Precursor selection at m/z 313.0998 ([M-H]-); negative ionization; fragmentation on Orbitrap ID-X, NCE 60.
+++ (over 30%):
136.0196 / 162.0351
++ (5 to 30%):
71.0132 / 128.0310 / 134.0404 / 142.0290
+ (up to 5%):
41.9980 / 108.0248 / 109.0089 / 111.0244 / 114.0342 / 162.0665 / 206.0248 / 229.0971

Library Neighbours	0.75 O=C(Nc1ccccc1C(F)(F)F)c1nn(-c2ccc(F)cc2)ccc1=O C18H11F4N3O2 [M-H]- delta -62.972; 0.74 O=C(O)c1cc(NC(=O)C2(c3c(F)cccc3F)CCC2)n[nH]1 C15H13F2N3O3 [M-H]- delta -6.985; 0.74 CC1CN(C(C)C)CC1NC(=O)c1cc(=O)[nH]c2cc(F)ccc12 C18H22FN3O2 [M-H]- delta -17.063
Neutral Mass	314.1078
Formula	C14H16F2N2O4
Precursor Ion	C14H15F2N2O4-
Fragments	134.0404 C8H5FN-, 128.0310 C6H4F2N-, 71.0132 C3H3O2-
Groups	carboxylic acid; amide; tertiary amine; benzene ring; morpholine; aryl fluoride
Smiles	O=C(CC(C(=O)O)N1CCOCC1)Nc1ccc(F)cc1F
